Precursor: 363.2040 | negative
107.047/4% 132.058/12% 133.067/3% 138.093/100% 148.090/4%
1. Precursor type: [M+HCOO]-
2. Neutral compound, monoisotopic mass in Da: 318.2056
3. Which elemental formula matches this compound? C17H26N4O2
4. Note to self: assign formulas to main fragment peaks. 148.090 C8H10N3-; 138.093 C8H12NO-; 133.067 C9H9O-; 132.058 C7H6N3-
5. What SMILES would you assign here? c1nnc(C2CC(O)C(CNC(=O)C3CC4(CCC4)C3)C2)n1C
6. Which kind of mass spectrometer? Bruker timsTOF Pro 2
7. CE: 60 eV
8. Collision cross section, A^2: 190.5
